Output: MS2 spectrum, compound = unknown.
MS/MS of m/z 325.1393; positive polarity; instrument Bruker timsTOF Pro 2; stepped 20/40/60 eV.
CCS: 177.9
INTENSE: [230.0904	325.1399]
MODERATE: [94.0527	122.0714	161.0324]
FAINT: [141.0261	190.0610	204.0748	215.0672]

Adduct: [M+H]+. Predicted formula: C14H15F3N6. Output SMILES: Cc1cc(C(F)(F)F)nc(N2CCN(c3ccnnc3)CC2)n1. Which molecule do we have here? 4-methyl-2-[4-(pyridazin-4-yl)piperazin-1-yl]-6-(trifluoromethyl)pyrimidine.
